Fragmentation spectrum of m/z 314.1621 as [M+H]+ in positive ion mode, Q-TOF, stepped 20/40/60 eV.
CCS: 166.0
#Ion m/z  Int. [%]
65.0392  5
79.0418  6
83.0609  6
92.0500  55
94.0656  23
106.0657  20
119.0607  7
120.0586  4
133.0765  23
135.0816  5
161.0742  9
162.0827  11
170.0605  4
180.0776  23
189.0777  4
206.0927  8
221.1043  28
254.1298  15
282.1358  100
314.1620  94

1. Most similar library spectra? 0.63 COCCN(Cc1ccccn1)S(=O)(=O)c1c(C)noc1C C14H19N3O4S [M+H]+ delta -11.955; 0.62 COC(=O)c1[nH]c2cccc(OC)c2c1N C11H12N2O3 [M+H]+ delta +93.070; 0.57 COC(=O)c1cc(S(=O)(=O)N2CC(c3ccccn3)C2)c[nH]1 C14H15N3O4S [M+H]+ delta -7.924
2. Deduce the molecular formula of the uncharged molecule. C16H19N5O2
3. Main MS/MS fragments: 282.1358 C15H16N5O+, 221.1043 C10H13N4O2+, 206.0927 C10H12N3O2+, 180.0776 C8H10N3O2+, 133.0765 C8H9N2+, 106.0657 C7H8N+, 94.0656 C6H8N+, 92.0500 C6H6N+
4. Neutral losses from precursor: CH4O (methanol) to 282.1358
5. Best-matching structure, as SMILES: COC(=O)c1ccc(N2CCN(Cc3cccnc3)CC2)nn1
